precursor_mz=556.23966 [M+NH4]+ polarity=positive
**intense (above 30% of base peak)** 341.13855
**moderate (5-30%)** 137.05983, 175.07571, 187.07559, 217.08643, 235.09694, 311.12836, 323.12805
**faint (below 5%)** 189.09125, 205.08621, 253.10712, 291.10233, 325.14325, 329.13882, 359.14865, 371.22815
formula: C26H34O12
fragments: 341.13855 C20H21O5+, 323.12805 C20H19O4+, 217.08643 C13H13O3+, 187.07559 C12H11O2+, 137.05983 C8H9O2+
class: Lignans, neolignans and related compounds / Lignan glycosides
np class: Shikimates and Phenylpropanoids / Lignans
smiles: COc1cc2c(cc1O)C(c1ccc(OC3OC(CO)C(O)C(O)C3O)c(OC)c1)C(CO)C(O)(CO)C2
name: (+)-Cycloolivil glucoside
reported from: Stereospermum cylindricum
instrument: Orbitrap ID-X
collision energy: NCE 20
